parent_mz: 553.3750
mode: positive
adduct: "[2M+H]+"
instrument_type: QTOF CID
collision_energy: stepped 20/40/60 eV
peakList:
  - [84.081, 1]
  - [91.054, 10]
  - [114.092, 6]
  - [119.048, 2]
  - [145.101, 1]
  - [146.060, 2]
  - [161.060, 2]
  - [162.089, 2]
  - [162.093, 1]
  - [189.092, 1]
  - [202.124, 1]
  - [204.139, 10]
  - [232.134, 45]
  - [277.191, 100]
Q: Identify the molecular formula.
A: C16H24N2O2
Q: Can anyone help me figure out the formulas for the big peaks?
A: 277.191 C16H25N2O2+, 232.134 C14H18NO2+, 204.139 C13H18NO+, 114.092 C6H12NO+, 91.054 C7H7+
Q: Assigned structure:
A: CC1COCCN(C(=O)c2ccc(CN(C)C)cc2)C1
